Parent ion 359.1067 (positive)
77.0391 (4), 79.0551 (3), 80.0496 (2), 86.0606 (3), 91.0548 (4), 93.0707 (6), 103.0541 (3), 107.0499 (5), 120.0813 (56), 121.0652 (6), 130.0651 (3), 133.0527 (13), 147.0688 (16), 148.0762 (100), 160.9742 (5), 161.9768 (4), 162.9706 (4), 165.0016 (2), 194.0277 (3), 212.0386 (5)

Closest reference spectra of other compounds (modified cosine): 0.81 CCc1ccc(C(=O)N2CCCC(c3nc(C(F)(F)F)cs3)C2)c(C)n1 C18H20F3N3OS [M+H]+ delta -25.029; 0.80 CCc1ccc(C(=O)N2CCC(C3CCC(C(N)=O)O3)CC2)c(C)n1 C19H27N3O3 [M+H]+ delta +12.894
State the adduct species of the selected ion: [M+H]+
Which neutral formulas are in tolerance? C18H18N2O4S (+1.9 ppm), C12H21Cl2F5N2 (-2.2 ppm), C10H23ClN6O2S2 (-5.1 ppm), C14H24ClFO5S (-6.4 ppm), C22H10N6 (+7.6 ppm); 118 CHNOPSFCl formulas within 10 ppm
What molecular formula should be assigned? C18H18N2O4S
Fragmentation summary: 148.0762 C9H10NO+, 147.0688 C9H9NO+, 120.0813 C8H10N+
Are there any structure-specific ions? 91.0548 = benzyl/tropylium; 77.0391 = phenyl
Number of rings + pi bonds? 11
Can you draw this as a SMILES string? Cc1ccc2c(c1)OCCN2S(=O)(=O)c1ccc2c(c1)C(=O)NCC2
Known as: 7-[(7-methyl-3,4-dihydro-2H-1,4-benzoxazin-4-yl)sulfonyl]-1,2,3,4-tetrahydroisoquinolin-1-one
Which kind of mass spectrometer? Bruker timsTOF Pro 2
Collision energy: 40 eV
CCS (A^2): 174.9
